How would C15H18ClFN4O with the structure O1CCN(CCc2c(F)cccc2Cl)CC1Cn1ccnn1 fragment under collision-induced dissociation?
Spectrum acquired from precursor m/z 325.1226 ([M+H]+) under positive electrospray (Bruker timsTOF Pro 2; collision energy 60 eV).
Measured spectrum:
101.0388; 100
102.0463; 45
157.0215; 41
137.0156; 28
121.0455; 26
75.0232; 16
143.0071; 11
148.0557; 9
129.0444; 8
135.0484; 6
176.0897; 5
138.0668; 4
115.0548; 4
75.0261; 4
150.0732; 4
121.0498; 3
Ion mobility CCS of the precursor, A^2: 166.9
